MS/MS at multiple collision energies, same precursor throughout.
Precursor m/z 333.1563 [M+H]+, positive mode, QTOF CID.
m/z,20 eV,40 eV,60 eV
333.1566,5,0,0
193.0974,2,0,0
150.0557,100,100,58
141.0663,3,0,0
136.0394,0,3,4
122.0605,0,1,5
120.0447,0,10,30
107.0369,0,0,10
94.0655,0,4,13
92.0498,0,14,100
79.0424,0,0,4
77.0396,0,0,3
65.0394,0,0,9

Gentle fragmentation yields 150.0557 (C8H8NO2+) as the main ion, while stronger fragmentation makes 92.0498 (C6H6N+) the main ion.
Question: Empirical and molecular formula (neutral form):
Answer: C16H20N4O4
Question: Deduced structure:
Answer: COc1nc(C)ccc1C(=O)N1CC(C)OC(c2nc(C)no2)C1
